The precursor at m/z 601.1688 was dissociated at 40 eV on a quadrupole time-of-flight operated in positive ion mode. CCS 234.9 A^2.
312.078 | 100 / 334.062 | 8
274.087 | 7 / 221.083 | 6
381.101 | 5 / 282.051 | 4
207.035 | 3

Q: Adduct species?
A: [2M+Na]+
Q: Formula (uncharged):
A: C14H15N3O2S
